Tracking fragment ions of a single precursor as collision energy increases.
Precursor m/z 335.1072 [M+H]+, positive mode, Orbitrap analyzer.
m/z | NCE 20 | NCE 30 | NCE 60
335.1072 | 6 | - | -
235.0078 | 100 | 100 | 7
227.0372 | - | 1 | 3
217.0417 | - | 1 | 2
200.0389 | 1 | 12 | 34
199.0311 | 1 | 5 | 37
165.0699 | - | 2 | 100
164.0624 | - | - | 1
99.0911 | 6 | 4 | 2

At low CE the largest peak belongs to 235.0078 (C13H9Cl2+); by high CE, 165.0699 (C13H9+) is largest.
1. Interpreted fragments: 235.0078 C13H9Cl2+; 200.0389 C13H9Cl+; 199.0311 C13H8Cl+; 165.0699 C13H9+
2. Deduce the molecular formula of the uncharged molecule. C18H20Cl2N2
3. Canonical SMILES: CN1CCN(C(c2cccc(Cl)c2)c2ccccc2Cl)CC1
